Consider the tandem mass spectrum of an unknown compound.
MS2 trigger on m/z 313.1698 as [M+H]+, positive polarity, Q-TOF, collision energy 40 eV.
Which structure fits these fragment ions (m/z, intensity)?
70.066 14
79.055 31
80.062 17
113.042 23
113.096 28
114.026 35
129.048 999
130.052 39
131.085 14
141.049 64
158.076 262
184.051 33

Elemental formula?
C14H24N4O2S
Compound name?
1-[1-(oxan-4-yl)ethyl]-3-{[5-(propan-2-yl)-1,3,4-thiadiazol-2-yl]methyl}urea
SMILES:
CC(C)c1nnc(CNC(=O)NC(C)C2CCOCC2)s1
